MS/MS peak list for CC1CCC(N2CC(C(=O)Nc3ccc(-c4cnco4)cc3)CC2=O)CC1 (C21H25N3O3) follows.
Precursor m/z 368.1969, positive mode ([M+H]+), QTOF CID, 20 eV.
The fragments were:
peakList = [
    (126.1286, 368, "C8H16N+"),
    (161.0719, 255, "C9H9N2O+"),
    (243.0771, 152, "C13H11N2O3+"),
    (272.1036, 999, "C14H14N3O3+"),
    (368.1980, 582, "C21H26N3O3+")
]
CCS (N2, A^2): 202.6
